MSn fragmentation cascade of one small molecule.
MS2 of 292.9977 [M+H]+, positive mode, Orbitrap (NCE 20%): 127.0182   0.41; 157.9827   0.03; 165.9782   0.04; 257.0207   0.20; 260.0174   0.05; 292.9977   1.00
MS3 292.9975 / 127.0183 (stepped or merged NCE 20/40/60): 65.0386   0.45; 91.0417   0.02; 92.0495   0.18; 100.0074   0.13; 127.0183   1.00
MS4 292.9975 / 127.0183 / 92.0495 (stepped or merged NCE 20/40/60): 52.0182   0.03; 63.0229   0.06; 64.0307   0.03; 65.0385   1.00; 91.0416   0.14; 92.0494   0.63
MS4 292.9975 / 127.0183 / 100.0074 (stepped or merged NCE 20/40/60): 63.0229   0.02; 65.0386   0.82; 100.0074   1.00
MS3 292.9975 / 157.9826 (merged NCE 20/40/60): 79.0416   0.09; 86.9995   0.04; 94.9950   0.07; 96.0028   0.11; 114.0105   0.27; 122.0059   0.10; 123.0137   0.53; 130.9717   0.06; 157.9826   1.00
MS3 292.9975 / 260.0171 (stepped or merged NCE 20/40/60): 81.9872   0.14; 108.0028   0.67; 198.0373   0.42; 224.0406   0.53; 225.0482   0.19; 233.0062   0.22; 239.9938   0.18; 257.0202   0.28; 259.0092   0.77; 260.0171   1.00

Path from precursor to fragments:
C13H10ClN2S2+, minus C7H4NS2 gives C6H6ClN+, minus Cl gives C6H6N+
C13H10ClN2S2+, minus C7H4NS2 gives C6H6ClN+, minus CHN gives C5H5Cl+
C13H10ClN2S2+, minus C7H5NS gives C6H5ClNS+
C13H10ClN2S2+, minus HS gives C13H9ClN2S+
{"formula": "C13H9ClN2S2", "smiles": "Nc1ccc(Sc2nc3ccccc3s2)c(Cl)c1", "name": "4-(benzo[d]thiazol-2-ylthio)-3-chloroaniline"}
